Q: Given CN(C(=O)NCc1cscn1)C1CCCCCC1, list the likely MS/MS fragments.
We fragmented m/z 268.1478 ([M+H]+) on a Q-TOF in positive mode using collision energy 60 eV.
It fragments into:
strong (>30%): 70.9952 98.0065 [C4H4NS+]
medium (5-30%): 97.1018 [C7H13+]
weak (<5%): 69.0702 [C5H9+]
CCS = 164.4
